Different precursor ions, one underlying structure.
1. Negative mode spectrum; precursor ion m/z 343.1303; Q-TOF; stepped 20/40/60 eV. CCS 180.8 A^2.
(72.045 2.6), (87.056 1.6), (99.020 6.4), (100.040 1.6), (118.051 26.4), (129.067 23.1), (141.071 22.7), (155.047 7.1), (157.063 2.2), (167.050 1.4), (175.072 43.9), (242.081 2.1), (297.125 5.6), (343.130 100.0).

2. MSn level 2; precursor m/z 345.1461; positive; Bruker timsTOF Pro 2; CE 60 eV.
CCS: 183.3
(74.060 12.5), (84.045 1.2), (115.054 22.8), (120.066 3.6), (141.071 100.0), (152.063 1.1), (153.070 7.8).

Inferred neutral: 344.1376 from 343.1303 as [M-H]-, 344.1388 from 345.1461 as [M+H]+
Neutral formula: C18H20N2O5. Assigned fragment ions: from the [M+H]+ precursor, 153.070 C12H9+; 141.071 C11H9+; 120.066 C4H10NO3+; 74.060 C3H8NO+. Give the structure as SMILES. CC(O)(CNC(=O)CNC(=O)Cc1cccc2ccccc12)C(=O)O.
